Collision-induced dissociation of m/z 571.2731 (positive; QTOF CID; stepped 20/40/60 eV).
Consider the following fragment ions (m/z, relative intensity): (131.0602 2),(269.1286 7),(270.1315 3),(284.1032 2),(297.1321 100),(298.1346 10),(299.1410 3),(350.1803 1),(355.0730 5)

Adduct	[2M+Na]+
Formula	C14H18N4O2
Smiles	COc1cccc(-c2nnn(CCC3CCCO3)n2)c1
